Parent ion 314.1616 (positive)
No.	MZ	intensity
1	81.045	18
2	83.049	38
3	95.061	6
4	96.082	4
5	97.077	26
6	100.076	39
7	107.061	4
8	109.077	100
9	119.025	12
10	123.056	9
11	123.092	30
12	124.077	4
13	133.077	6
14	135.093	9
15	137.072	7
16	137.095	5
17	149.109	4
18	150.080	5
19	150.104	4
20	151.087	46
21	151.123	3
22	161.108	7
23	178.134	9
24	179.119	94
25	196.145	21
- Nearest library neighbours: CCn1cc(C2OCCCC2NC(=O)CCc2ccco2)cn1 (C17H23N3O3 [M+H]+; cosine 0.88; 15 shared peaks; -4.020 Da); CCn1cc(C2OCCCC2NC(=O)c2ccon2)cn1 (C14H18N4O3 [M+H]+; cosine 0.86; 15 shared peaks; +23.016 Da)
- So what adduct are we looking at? [M+H]+
- Which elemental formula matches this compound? C16H19N5O2
- Candidate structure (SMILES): CCn1cc(C2OCCCC2NC(=O)c2cc(C#N)c[nH]2)cn1
- MS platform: Bruker timsTOF Pro 2
- CE: 40 eV
- CCS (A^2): 182.9
